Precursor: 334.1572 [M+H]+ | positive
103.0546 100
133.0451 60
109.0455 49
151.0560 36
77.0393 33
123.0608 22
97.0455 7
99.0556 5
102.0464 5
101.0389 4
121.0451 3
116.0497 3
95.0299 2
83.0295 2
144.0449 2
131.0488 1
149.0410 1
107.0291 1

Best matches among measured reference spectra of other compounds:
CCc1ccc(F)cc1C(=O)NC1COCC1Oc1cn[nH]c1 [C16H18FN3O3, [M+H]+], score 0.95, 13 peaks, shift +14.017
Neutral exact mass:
333.1489
Candidate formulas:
C17H20FN3O3 (+3.2 ppm), C11H22F3N3O5 (-3.7 ppm), C12H26F3N3S2 (-6.3 ppm), C14H24FN3O3S (-7.0 ppm), C16H28ClNO2S (-9.0 ppm); 48 CHNOPSFCl formulas within 10 ppm
Molecular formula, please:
C17H20FN3O3
State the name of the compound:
2-ethyl-5-fluoro-N-[(3S,4S)-4-[(1-methyl-1H-pyrazol-4-yl)oxy]oxolan-3-yl]benzamide
Top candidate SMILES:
CCc1ccc(F)cc1C(=O)NC1COCC1Oc1cnn(C)c1
MS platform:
Bruker timsTOF Pro 2
Collision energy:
60 eV
CCS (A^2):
177.4
